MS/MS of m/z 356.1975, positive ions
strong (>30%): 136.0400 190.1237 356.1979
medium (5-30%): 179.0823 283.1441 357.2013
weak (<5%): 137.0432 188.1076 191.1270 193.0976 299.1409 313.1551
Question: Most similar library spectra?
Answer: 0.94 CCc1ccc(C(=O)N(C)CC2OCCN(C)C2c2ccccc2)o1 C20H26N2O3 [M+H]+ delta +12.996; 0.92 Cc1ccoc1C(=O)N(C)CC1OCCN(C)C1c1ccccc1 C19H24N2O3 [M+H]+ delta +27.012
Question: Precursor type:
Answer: [M+H]+
Question: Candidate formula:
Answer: C20H25N3O3
Question: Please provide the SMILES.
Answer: CN(CC1OCCN(C)C1c1ccccc1)C(=O)c1ccc(=O)n(C)c1
Question: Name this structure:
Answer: N,1-dimethyl-N-{[(2S,3S)-4-methyl-3-phenylmorpholin-2-yl]methyl}-6-oxo-1,6-dihydropyridine-3-carboxamide
Question: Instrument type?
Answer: Bruker timsTOF Pro 2
Question: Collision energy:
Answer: 20 eV
Question: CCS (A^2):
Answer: 192.3
